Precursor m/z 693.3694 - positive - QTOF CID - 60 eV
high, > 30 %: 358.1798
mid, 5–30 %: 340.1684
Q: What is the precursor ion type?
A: [2M+Na]+
Q: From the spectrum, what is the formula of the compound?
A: C19H26FNO3
